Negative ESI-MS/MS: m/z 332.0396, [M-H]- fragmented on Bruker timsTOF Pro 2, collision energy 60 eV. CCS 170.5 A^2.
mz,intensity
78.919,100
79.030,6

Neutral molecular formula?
C15H16BrN3O
Title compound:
N-[1-(4-bromophenyl)-2-methylpropan-2-yl]pyridazine-4-carboxamide
Propose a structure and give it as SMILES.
CC(C)(Cc1ccc(Br)cc1)NC(=O)c1ccnnc1
